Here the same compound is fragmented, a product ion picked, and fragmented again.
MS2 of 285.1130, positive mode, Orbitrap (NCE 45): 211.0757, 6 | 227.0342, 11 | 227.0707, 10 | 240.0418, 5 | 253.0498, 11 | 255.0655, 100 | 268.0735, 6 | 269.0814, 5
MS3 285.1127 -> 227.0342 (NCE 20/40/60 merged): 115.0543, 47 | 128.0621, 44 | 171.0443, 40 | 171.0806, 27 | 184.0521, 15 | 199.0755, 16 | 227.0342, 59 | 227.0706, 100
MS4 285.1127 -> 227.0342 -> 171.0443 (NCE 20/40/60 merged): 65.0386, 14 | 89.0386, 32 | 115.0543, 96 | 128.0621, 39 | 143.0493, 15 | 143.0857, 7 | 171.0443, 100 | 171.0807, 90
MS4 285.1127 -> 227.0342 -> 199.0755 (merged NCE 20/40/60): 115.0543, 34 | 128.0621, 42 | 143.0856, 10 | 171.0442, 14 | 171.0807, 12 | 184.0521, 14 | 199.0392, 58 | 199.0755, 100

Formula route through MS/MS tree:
C17H17O4+ -(C4H10)-> C13H7O4+ -(C2O2)-> C11H7O2+
adduct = [M+H]+
formula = C17H16O4
smiles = C=CC(C)(C)c1c2ccoc2c(OC)c2oc(=O)ccc12
name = Benahorin
reported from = Ruta pinnata
